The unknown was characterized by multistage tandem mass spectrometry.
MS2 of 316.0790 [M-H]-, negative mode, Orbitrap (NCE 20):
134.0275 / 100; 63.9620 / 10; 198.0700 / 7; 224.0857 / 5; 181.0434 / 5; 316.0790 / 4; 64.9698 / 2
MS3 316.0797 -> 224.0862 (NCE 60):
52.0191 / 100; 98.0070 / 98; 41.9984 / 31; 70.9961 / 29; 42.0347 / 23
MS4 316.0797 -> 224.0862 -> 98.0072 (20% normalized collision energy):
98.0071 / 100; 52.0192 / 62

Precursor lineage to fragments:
C12H18N3O3S2- -(C2H4O2S)-> C10H14N3OS- -(C6H10N2O)-> C4H4NS-
Q: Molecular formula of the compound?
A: C12H19N3O3S2
Q: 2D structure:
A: C1CN(C(=O)NC(CC)c2nc(C)cs2)CCS1(=O)=O
Q: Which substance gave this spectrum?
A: N-[1-(4-methyl-1,3-thiazol-2-yl)propyl]-1,1-dioxo-1lambda6-thiomorpholine-4-carboxamide
